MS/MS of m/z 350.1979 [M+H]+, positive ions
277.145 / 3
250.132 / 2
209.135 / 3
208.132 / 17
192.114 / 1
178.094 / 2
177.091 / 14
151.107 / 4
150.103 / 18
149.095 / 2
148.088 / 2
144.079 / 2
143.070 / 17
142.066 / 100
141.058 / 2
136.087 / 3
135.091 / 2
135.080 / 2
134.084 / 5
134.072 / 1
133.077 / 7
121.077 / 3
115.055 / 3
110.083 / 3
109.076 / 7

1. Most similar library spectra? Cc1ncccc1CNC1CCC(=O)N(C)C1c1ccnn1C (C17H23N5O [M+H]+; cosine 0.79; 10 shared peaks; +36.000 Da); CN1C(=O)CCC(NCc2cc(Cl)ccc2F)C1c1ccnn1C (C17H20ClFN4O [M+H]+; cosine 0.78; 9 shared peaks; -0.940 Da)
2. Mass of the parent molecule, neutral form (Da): 349.1903
3. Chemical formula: C20H23N5O
4. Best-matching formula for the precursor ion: C20H24N5O+
5. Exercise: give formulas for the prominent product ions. 208.132 C10H16N4O+, 150.103 C8H12N3+, 142.066 C10H8N+
6. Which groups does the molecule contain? lactam; secondary amine; benzene ring; pyridine; pyrazole
7. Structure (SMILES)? Cc1c(C2C(NCc3ccc4ncccc4c3)CC(=O)N2C)cnn1C
8. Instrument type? Bruker timsTOF Pro 2
9. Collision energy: 40 eV
10. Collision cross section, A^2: 188.7
